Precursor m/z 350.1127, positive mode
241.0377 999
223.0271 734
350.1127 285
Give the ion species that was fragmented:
[M+H]+
Which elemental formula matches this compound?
C14H16ClN7O2
Determine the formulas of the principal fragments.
223.0271 C10H8ClN2O2+
Any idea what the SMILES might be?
CN(C)c1n[nH]c(NC(=O)c2ccc(Cl)c(N3CCNC3=O)c2)n1
Instrument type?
Orbitrap ID-X
Energy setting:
20% (normalized)
